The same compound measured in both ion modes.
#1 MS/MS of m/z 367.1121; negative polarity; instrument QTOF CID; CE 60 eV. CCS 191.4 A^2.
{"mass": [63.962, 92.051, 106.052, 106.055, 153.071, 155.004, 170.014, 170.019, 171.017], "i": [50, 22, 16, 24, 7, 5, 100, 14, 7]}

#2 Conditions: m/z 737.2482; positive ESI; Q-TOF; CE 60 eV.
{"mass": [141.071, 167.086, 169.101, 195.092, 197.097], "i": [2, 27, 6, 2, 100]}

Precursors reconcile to 368.1194 from 367.1121 as [M-H]-, 368.1205 from 737.2482 as [2M+H]+.
Candidate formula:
C20H20N2O3S
Which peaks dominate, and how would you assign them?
from the [M-H]- precursor, 170.014 C6H6N2O2S-, 155.004 C6H5NO2S-, 92.051 C6H6N-, 63.962 O2S-
Which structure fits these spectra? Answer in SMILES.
COc1ccc(-c2ccccc2)cc1CNc1ccc(S(N)(=O)=O)cc1
